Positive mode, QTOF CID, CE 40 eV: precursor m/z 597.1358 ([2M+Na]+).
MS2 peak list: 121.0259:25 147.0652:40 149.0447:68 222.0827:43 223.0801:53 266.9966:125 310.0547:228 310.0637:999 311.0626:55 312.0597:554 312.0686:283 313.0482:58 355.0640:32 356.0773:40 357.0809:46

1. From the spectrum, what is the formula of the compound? C13H15ClFNO3
2. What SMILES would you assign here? O(CC(=O)N1CC(F)CC1CO)c1ccc(Cl)cc1
